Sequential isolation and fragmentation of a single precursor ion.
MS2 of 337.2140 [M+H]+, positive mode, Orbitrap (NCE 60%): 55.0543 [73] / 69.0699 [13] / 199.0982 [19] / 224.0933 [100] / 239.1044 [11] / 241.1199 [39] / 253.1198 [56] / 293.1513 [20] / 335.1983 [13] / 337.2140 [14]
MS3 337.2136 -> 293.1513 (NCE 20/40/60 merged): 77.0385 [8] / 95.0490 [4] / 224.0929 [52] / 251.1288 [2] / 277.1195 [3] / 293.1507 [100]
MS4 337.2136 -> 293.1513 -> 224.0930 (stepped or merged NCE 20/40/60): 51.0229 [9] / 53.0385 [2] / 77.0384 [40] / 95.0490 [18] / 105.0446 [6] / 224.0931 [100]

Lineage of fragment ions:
C19H25N6+ -(C3H8)-> C16H17N6+ -(C4H7N)-> C12H10N5+
Which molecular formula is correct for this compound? C19H24N6
Structure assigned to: 6-(3,5-dimethylpiperidin-1-yl)-1-methyl-N-phenyl-1H-pyrazolo(3,4-d)pyrimidin-4-amine
What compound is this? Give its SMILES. CC1CC(C)CN(c2nc(Nc3ccccc3)c3cnn(C)c3n2)C1
